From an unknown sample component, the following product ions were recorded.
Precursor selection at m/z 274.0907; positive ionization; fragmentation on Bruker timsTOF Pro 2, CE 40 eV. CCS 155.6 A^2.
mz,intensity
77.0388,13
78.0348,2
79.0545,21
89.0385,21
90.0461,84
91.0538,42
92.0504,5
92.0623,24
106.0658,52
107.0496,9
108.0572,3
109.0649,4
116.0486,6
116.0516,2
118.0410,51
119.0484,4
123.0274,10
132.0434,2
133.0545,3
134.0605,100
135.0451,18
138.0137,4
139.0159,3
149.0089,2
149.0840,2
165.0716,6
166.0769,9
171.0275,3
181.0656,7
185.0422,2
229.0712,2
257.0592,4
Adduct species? [M+H]+. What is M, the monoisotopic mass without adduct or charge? 273.0823. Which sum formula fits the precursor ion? C15H16NO2S+. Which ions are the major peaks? 134.0605 C8H8NO+, 106.0658 C7H8N+, 90.0461 C7H6+. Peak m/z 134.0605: C8H8NO+. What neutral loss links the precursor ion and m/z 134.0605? C7H8OS. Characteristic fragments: 91.0538 = benzyl/tropylium, 77.0388 = phenyl. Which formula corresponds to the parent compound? C15H15NO2S. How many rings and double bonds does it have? 9. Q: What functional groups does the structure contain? amide, methoxy, thioether, benzene ring. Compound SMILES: COc1cccc(SCc2cccc(C(N)=O)c2)c1. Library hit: 3-{[(3-methoxyphenyl)sulfanyl]methyl}benzamide.
